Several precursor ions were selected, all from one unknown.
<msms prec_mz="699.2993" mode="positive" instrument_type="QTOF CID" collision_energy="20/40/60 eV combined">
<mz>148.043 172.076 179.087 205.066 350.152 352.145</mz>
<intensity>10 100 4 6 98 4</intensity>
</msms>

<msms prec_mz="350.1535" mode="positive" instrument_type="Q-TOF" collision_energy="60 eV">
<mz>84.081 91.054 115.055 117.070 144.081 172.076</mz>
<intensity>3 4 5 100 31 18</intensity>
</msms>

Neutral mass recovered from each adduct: 349.1460 from 699.2993 as [2M+H]+, 349.1462 from 350.1535 as [M+H]+.
Formula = C17H23N3O3S
Fragments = from the [2M+H]+ precursor, 172.076 C11H10NO+, 148.043 C5H10NO2S+
Name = 1-(4,6-dimethyl-1H-indole-2-carbonyl)-N-methylpiperidine-4-sulfonamide
Smiles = CNS(=O)(=O)C1CCN(C(=O)c2cc3c(C)cc(C)cc3[nH]2)CC1
